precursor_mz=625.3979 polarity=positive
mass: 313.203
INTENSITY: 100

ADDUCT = [2M+H]+
FORMULA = C18H24N4O
FRAGMENTS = 313.203 C18H25N4O+
INSTRUMENT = Bruker timsTOF Pro 2
COLLISION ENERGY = 20 eV
CCS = 250.9
